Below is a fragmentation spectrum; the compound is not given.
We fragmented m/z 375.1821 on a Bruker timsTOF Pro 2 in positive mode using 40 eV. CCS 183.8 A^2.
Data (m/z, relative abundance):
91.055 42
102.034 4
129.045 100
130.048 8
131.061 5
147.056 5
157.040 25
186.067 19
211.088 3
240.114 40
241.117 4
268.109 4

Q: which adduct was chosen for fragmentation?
[M+H]+
Anyone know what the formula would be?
C22H22N4O2
Structure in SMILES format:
O=C(NCc1ccccc1)C1CCN(C(=O)c2cnc3ccccc3n2)CC1
